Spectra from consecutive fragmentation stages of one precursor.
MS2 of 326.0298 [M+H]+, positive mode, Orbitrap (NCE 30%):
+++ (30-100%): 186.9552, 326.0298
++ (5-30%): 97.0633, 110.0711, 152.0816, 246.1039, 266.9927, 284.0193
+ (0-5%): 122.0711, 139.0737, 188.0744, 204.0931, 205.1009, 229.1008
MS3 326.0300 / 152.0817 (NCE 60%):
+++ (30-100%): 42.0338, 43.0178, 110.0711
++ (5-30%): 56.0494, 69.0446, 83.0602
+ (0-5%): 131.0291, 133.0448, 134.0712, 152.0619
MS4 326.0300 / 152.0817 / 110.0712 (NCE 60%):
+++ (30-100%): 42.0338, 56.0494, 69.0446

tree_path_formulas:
C13H14BrFN3O+, minus C6H4BrF gives C7H10N3O+, minus C2H2O gives C5H8N3+
- Best-fit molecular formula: C13H13BrFN3O
- Output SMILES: CC(=O)N(Cc1cc(F)ccc1Br)c1cnn(C)c1
